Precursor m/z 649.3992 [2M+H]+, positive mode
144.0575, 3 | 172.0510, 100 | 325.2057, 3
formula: C19H24N4O
smiles: C1CCCCC1CN(C(=O)c1cccc(-c2ncn[nH]2)c1)C1CC1
instrument: Bruker timsTOF Pro 2
collision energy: 60 eV
ccs: 259.2
